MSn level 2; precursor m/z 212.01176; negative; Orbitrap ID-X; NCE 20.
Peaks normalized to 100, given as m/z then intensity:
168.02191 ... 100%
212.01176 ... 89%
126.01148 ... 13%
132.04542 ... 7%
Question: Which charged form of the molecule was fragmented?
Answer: [M-H]-
Question: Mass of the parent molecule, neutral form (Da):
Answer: 213.0193
Question: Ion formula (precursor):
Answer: C9H7ClNO3-
Question: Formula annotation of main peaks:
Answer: 168.02191 C8H7ClNO-, 132.04542 C8H6NO-, 126.01148 C6H5ClN-
Question: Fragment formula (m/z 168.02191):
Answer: C8H7ClNO-
Question: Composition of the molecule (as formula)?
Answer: C9H8ClNO3
Question: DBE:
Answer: 6
Question: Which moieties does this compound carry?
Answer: carboxylic acid, amide, benzene ring, aryl chloride
Question: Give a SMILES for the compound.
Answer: CC(=O)Nc1ccc(C(=O)O)c(Cl)c1
